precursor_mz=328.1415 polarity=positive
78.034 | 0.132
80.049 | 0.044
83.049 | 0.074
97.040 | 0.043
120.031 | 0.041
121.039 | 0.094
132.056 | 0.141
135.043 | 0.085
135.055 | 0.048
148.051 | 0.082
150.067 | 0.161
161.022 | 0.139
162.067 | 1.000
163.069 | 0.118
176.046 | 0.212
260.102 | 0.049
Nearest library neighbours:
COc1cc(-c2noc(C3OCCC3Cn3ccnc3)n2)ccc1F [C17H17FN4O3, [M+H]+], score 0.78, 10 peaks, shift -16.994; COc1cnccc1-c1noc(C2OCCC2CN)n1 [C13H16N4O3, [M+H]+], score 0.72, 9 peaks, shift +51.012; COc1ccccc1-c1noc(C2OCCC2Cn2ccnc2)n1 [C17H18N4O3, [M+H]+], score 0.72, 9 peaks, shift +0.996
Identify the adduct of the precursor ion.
[M+H]+
Mass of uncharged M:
327.1331
Provide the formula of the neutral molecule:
C16H17N5O3
Which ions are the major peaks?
176.046 C8H6N3O2+; 162.067 C8H8N3O+; 150.067 C7H8N3O+; 148.051 C7H6N3O+; 132.056 C7H6N3+; 121.039 C6H5N2O+; 83.049 C5H7O+; 78.034 C5H4N+
Rings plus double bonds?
11
Assigned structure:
COc1ncccc1-c1noc(C2OCCC2Cn2ccnc2)n1
Instrument:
Bruker timsTOF Pro 2
Collision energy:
40 eV
CCS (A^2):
170.9
